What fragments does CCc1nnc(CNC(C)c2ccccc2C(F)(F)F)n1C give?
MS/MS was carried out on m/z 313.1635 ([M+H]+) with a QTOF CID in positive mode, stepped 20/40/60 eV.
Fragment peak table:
(70.066,0.025)|(71.061,0.022)|(97.064,0.078)|(112.087,1.000)|(124.087,0.108)|(133.045,0.164)|(141.114,0.124)|(153.051,0.118)|(173.058,0.069)|(202.084,0.027)|(313.164,0.185).
Ion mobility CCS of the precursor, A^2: 164.2
